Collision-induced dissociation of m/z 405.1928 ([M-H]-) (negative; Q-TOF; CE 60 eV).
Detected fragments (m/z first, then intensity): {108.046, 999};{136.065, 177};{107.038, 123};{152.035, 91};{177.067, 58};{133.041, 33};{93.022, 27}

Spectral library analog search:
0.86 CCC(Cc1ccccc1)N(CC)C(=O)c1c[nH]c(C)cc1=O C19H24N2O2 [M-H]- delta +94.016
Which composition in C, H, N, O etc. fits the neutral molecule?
C23H26N4O3
Structure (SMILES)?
Cc1cc(=O)c(C(=O)N2CCOCC2c2c(C)nn(Cc3ccccc3)c2C)c[nH]1
